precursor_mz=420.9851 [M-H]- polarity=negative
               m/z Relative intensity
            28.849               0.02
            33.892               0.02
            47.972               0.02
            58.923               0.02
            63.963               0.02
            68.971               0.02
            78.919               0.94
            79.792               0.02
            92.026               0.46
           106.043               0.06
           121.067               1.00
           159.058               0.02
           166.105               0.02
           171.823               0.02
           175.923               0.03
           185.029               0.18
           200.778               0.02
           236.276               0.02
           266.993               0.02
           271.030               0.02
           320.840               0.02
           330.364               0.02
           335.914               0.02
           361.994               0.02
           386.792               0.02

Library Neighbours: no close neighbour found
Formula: C17H15BrN2O4S
Fragments: 121.067 C8H9O-, 92.026 C6H4O-, 78.919 Br-
Diagnostic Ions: 78.919 = bromide
Smiles: CCOc1cccc(S(=O)(=O)Nc2noc(-c3ccccc3)c2Br)c1
Name: N-(4-bromo-5-phenyl-1,2-oxazol-3-yl)-3-ethoxybenzene-1-sulfonamide
Instrument: Bruker timsTOF Pro 2
Collision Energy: 60 eV
Ccs: 191.4
